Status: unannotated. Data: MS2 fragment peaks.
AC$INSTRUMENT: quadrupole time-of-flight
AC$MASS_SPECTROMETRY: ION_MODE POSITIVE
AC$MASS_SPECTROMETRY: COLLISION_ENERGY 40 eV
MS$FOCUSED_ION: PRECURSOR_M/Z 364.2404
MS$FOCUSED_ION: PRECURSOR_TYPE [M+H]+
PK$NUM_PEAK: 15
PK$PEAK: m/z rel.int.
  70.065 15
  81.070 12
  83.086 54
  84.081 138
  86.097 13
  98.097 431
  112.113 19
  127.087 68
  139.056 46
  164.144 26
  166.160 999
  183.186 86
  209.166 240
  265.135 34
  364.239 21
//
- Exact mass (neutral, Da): 363.2322
- Can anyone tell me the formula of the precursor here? C20H31FN3O2+
- Fragment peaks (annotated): 265.135 C14H18FN2O2+, 183.186 C11H23N2+, 166.160 C11H20N+, 139.056 C8H8FO+, 127.087 C6H11N2O+, 98.097 C6H12N+, 84.081 C5H10N+, 83.086 C6H11+
- Give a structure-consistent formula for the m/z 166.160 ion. C11H20N+
- what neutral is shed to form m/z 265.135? C6H13N
- Can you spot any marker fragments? 84.081 = tetrahydropyridinium (piperidine type)
- Molecular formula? C20H30FN3O2
- Index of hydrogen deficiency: 7
- Which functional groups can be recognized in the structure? methoxy, tertiary amine, urea, benzene ring, piperidine, aryl fluoride
- Proposed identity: 1-[1-(cyclopentylmethyl)piperidin-4-yl]-3-[(3-fluoro-5-methoxyphenyl)methyl]urea
- Can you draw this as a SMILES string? COc1cc(F)cc(CNC(=O)NC2CCN(CC3CCCC3)CC2)c1
